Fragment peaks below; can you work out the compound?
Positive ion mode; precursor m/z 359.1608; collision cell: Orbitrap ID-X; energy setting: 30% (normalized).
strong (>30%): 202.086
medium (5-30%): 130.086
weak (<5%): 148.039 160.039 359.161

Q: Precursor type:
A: [M+H]+
Q: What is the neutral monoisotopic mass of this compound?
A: 358.1529
Q: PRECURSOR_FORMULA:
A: C19H23N2O5+
Q: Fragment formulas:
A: 202.086 C12H12NO2+, 160.039 C9H6NO2+, 148.039 C8H6NO2+, 130.086 C6H12NO2+
Q: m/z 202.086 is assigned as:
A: C12H12NO2+
Q: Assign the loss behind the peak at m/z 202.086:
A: C7H11NO3
Q: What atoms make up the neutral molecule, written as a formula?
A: C19H22N2O5
Q: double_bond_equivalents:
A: 10
Q: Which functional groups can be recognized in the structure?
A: carboxylic acid, amide, imide, benzene ring, pyrrolidine
Q: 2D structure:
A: CC(C)C(C(=O)N1CCC(C)(C(=O)O)C1)N1C(=O)c2ccccc2C1=O
